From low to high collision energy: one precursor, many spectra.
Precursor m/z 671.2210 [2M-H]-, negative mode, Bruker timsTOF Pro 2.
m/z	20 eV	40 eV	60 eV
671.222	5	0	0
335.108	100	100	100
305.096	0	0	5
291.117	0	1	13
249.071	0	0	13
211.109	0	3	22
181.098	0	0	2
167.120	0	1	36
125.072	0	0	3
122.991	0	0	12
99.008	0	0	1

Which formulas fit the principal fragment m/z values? 291.117 C15H19N2O2S-; 211.109 C10H15N2O3-; 167.120 C9H15N2O-; 122.991 C6H3OS-. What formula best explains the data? C16H20N2O4S. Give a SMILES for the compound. O=C(O)C1CC(=O)N(C2CCN(C(=O)Cc3ccsc3)CC2)C1. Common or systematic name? 5-oxo-1-{1-[2-(thiophen-3-yl)acetyl]piperidin-4-yl}pyrrolidine-3-carboxylic acid.
